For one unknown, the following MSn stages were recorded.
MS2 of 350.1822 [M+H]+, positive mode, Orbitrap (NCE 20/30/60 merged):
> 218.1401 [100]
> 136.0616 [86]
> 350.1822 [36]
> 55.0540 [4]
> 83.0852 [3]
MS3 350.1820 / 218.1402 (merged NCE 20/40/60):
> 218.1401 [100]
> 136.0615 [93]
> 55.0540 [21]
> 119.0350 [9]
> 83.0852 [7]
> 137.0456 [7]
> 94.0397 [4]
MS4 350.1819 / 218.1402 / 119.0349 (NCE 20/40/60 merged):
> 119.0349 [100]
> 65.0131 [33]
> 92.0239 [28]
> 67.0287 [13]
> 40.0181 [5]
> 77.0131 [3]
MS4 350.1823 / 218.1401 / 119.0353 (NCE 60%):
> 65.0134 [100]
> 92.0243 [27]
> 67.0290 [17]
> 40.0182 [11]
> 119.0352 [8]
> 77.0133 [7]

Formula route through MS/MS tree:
C16H24N5O4+, minus C5H8O4 gives C11H16N5+, minus C6H13N gives C5H3N4+
C16H24N5O4+, minus C5H8O4 gives C11H16N5+, minus C6H13N gives C5H3N4+
Which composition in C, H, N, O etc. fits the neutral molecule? C16H23N5O4. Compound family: Purine nucleosides. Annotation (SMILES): OCC1OC(n2cnc3c(NC4CCCCC4)ncnc32)C(O)C1O. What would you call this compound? N6-Cyclohexyladenosine.
